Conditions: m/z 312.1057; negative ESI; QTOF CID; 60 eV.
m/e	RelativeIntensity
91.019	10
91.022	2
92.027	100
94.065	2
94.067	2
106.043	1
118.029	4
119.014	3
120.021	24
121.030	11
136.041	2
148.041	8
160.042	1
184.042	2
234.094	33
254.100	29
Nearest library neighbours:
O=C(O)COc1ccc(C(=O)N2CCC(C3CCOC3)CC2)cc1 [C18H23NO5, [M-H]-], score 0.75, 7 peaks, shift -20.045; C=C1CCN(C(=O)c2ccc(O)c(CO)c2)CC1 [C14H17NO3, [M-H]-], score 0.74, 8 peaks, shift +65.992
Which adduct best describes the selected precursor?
[M-H]-
Predicted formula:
C15H17F2NO4
Fragmentation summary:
254.100 C13H14F2NO2-, 148.041 C8H6NO2-, 121.030 C7H5O2-, 120.021 C7H4O2-, 91.019 C6H3O-
Translate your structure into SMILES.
O=C(O)COc1ccc(C(=O)N2CCC(C(F)F)CC2)cc1
